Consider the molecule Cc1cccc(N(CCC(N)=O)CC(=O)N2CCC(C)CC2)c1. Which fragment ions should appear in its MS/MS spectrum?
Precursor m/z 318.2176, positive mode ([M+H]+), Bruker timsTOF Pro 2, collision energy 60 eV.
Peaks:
70.0657(3)
72.0451(5)
91.0548(29)
93.0700(7)
98.0971(8)
100.1125(4)
105.0704(4)
112.1126(48)
118.0657(13)
119.0730(17)
120.0812(100)
132.0813(6)
134.0971(98)
146.0601(4)
148.1133(3)
162.0916(5)
